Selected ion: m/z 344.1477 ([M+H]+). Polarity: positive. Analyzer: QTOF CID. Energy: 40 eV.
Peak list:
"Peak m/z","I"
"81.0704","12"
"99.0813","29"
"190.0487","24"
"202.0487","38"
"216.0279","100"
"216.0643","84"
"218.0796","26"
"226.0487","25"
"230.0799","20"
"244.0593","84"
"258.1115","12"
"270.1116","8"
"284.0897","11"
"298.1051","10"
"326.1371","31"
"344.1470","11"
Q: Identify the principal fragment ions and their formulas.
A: 244.0593 C11H9F3NO2+; 216.0643 C10H9F3NO+; 216.0279 C9H5F3NO2+
Q: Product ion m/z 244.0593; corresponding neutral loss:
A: C6H12O
Q: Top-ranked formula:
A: C17H20F3NO3
Q: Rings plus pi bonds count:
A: 7
Q: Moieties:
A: amide; benzene ring; trifluoromethyl
Q: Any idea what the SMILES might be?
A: CC1COCCC1C(=O)N1CCCc2cc(OC(F)(F)F)ccc21
